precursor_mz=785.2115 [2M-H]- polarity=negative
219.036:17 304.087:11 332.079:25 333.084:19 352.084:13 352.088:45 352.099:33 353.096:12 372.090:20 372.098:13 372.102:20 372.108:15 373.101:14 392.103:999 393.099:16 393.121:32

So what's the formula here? C19H15F4N3O2. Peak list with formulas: 392.103 C19H14F4N3O2-. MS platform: Bruker timsTOF Pro 2. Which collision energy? 40 eV. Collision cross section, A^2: 273.7.
